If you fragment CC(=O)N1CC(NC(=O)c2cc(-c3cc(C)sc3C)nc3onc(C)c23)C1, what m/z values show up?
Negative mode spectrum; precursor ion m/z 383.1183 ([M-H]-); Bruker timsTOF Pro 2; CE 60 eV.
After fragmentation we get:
{168.0449 = 100 / 169.0528 = 91 / 216.0484 = 65 / 203.0395 = 64 / 271.0548 = 60 = C14H11N2O2S- / 228.0376 = 35 / 286.0677 = 30 / 202.0334 = 29 / 174.0362 = 26 / 144.0455 = 20 / 243.0629 = 20 / 228.0334 = 17}
CCS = 200.2
